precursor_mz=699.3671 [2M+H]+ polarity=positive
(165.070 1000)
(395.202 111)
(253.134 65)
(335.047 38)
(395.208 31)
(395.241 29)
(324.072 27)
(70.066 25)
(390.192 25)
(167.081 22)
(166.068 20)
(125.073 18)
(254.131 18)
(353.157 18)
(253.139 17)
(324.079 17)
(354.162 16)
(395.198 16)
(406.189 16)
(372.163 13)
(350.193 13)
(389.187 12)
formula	C21H23N3O2
diagnostic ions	70.066 = pyrrolinium (proline/pyrrolidine immonium)
smiles	CN(C(=O)CNC(=O)C1CCCN1)C1c2ccccc2-c2ccccc21
instrument	Bruker timsTOF Pro 2
collision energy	60 eV
ccs	258.4
